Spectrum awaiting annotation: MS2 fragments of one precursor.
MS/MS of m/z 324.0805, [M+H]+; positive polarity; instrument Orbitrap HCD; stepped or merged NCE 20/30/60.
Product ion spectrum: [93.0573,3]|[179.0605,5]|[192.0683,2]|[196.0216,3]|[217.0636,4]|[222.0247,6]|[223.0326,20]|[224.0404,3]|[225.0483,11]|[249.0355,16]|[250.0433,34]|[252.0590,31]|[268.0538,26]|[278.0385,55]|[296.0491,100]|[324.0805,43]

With [M+H]+ as the ion type, we get M = 324.0805 - 1.0073 = 323.0732.
Mass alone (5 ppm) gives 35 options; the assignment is C17H13N3O2S, error +1.2 ppm, RDBE 13.
Product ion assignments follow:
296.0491 C15H10N3O2S+, loss of ethylene (C2H4)
278.0385 C15H8N3OS+, loss of ethanol (C2H6O)
268.0538 C14H10N3OS+, loss of C3H4O
252.0590 C14H10N3S+, loss of C3H4O2
250.0433 C14H8N3S+, loss of C3H6O2 (methyl acetate or propionic acid)
Candidate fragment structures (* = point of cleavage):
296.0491 *OC(=O)c1sc2nccc3c2c1N=CN3c1ccccc1
278.0385 *C(=O)c1sc2nccc3c2c1N=CN3c1ccccc1
252.0590 *c1sc2nccc3c2c1N=CN3c1ccccc1
250.0433 *c1sc2nccc3c2c1N=CN3c1ccccc1
Match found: C17H13N3O2S / c1ccc(N2C=Nc3c(C(=O)OCC)sc4nccc2c34)cc1
